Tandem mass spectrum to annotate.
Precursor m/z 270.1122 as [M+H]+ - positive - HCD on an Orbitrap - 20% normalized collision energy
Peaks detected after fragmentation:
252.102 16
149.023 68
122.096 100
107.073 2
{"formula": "C16H15NO3", "smiles": "Cc1cccc(C)c1NC(=O)c1ccccc1C(=O)O", "name": "Ftaxilide"}
